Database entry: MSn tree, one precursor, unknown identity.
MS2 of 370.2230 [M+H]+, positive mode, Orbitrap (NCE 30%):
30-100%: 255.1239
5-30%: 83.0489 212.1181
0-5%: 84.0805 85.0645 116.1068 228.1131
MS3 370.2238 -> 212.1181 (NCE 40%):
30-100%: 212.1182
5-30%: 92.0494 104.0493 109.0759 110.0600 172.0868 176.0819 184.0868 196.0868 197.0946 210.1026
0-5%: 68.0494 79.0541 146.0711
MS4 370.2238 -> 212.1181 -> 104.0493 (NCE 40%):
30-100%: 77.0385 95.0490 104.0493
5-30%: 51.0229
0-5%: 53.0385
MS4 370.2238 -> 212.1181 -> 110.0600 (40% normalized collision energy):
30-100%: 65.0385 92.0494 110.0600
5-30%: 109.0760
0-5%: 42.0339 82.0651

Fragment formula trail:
C20H28N5O2+ -(C7H14N2O2)-> C13H14N3+ -(C6H8N2)-> C7H6N+
Write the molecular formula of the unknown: C20H27N5O2
Structure, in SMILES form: CN(C(=O)N1CCC(c2nc(-c3ccccc3)n[nH]2)CC1)C1CCOCC1
